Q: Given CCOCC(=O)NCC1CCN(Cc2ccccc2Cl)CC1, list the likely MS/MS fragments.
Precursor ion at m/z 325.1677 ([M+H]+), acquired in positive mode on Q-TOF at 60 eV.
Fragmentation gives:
125.0158: I = 1000 = C7H6Cl+
98.9999: I = 82
89.0387: I = 197 = C7H5+
Ion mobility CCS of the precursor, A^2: 177.4
